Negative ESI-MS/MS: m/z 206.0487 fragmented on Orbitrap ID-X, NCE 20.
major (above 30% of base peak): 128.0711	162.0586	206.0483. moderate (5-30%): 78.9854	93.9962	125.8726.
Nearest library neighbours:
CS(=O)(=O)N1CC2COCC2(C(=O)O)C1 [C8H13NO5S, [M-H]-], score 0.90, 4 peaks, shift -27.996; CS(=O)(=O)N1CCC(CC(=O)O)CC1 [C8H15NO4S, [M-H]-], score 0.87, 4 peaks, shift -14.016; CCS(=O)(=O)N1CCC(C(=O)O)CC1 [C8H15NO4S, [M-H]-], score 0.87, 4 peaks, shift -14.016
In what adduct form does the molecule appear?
[M-H]-
Computed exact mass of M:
207.0565
What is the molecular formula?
C7H13NO4S
Structure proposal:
OC(=O)C1CCN(S(C)(=O)=O)CC1
